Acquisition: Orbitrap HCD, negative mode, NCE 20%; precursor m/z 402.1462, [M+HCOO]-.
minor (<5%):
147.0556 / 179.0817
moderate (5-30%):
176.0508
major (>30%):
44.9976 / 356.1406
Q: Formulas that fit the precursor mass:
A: C16H24ClF4NO (-0.7 ppm), C19H20FN3O3 (-2.4 ppm), C17H20ClN7 (+3.2 ppm), C17H19F4N3O (+4.4 ppm), C10H23N5O9 (-4.4 ppm); 36 CHNOPSFCl formulas within 5 ppm
Q: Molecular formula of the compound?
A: C19H20FN3O3
Q: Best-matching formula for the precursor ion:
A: C20H21FN3O5-
Q: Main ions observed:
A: 356.1406 C19H19FN3O3-; 179.0817 C9H11N2O2-
Q: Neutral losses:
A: CH2O2 (formic acid from the adduct) to 356.1406
Q: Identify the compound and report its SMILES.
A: COc1ccccc1CNC(=O)NC1CC(=O)N(c2cccc(F)c2)C1
